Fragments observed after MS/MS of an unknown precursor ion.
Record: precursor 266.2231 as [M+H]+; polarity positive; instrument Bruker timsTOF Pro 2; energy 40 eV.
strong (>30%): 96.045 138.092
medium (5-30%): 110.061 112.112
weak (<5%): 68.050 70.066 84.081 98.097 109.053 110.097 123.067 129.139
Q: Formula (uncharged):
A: C15H27N3O
Q: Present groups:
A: primary amine; tertiary amine; piperidine
Q: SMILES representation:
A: CCCc1nc(C)c(CN2CCCCC2CCN)o1
